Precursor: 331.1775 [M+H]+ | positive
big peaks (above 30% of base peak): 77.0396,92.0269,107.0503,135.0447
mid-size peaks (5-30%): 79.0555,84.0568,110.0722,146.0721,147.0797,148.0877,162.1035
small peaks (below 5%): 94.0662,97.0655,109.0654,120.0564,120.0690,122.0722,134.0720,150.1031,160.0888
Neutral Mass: 330.1692
Formula: C17H22N4O3
Groups: amide, alcohol, methoxy, benzene ring
Smiles: COc1cccc(C(=O)NCC2CC(c3nncn3C)CC2O)c1
Instrument: Bruker timsTOF Pro 2
Collision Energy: 60 eV
Ccs: 181.5
